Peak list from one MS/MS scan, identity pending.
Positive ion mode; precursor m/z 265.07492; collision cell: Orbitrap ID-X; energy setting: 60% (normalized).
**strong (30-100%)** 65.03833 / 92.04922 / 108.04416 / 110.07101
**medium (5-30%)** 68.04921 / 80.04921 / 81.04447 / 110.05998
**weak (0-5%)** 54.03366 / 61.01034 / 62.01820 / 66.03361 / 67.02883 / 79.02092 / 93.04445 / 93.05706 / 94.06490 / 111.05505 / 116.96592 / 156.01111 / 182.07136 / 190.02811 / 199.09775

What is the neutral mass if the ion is [M+H]+? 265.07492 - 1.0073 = 264.0676 Da.
Accurate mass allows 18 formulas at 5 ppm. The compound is C11H12N4O2S (-1.7 ppm, 8 rings plus double bonds).
Which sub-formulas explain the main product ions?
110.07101 C5H8N3+, loss of C6H5NO2S
93.05706 C6H7N+, loss of C5H6N3O2S
93.04445 C5H5N2+, loss of C6H8N2O2S
92.04922 C6H6N+, loss of C5H7N3O2S
81.04447 C4H5N2+, loss of C7H8N2O2S
Identified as sulfamerazine (C11H12N4O2S); SMILES: Cc1ccnc(NS(=O)(=O)c2ccc(N)cc2)n1
